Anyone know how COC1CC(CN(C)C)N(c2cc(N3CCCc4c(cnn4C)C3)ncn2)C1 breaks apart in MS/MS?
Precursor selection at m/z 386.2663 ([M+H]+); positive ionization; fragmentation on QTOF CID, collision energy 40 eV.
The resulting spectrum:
Mass | 109.0764 | 135.0920 | 207.1244 | 245.1406 | 269.1510 | 285.1465 | 300.1704 | 309.1826 | 341.2086
Int. | 2 | 20 | 17 | 3 | 4 | 4 | 2 | 3 | 100
